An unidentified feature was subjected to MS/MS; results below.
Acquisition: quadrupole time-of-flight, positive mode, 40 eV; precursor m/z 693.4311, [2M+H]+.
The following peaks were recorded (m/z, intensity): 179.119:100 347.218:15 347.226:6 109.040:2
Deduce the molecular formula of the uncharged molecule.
C17H26N6O2
Structure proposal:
CCC(CC)n1ncc(C(=O)N2CCC(c3nc(=O)[nH][nH]3)CC2)c1C
Known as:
5-{1-[5-methyl-1-(pentan-3-yl)-1H-pyrazole-4-carbonyl]piperidin-4-yl}-2,3-dihydro-1H-1,2,4-triazol-3-one
